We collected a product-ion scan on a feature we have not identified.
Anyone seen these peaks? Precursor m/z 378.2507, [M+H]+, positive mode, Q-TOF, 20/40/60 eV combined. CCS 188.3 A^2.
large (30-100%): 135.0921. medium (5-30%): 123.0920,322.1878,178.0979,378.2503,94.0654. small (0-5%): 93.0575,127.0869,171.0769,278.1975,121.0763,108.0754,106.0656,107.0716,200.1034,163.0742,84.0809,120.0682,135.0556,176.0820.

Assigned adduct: [M+H]+. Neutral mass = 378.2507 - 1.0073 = 377.2434 Da.
Mass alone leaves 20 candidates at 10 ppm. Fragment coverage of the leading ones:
C19H31N5O3 +1.9 ppm, 98%
C17H33F2N5S +2.5 ppm, 87%
C13H32N9O2P +4.7 ppm, 91%
C19H31F4N3 -5.3 ppm, 81%
We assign C19H31N5O3, which fits the MS/MS peaks best (+1.9 ppm; RDBE = 7).
Top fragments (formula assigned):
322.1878 C15H24N5O3+, loss of butene (C4H8)
178.0979 C9H12N3O+, loss of C10H20N2O2
135.0921 C8H11N2+, loss of C11H21N3O3
123.0920 C7H11N2+, loss of C12H21N3O3
94.0654 C6H8N+, loss of C13H24N4O3
Explained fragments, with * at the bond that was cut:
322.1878 *OC(=O)NC1CCCN(C(=O)NCc2ccc(N(C)C)nc2)C1
178.0979 *C(=O)NCc1ccc(N(C)C)nc1
135.0921 *Cc1ccc(N(C)C)nc1
123.0920 *c1ccc(N(C)C)nc1
Hence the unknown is CN(C)c1ccc(CNC(=O)N2CCCC(NC(=O)OC(C)(C)C)C2)cn1, corresponding to C19H31N5O3.
